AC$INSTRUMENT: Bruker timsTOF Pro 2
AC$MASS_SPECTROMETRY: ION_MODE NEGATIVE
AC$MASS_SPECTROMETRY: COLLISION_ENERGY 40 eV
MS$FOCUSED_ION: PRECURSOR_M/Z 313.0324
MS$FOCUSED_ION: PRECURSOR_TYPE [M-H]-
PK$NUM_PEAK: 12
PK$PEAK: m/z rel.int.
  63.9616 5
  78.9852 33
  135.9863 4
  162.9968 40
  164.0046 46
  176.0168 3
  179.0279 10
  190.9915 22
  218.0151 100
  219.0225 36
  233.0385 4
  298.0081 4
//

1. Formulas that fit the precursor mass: C12H14N2O4S2 (+0.6 ppm), C9H12F2N2O6S (+4.0 ppm), C17H12Cl2N2 (+6.1 ppm), C15H8ClFN4O (+8.3 ppm), C16H10O7 (-9.5 ppm); 88 CHNOPSFCl formulas within 10 ppm
2. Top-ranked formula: C12H14N2O4S2
3. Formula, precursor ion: C12H13N2O4S2-
4. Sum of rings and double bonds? 7
5. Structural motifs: amide; sulfone; methoxy; benzene ring; thiazole
6. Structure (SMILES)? COc1ccc2nc(NC(=O)CCS(C)(=O)=O)sc2c1
